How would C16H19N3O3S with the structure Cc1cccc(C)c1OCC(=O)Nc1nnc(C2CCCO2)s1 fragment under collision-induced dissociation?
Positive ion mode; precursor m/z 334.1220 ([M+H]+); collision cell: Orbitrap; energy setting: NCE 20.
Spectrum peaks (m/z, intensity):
#1 334.122   100
#2 213.057   21
#3 172.054   14
#4 163.075   14
#5 184.054   10
#6 212.049   7
#7 135.080   6
#8 116.004   3
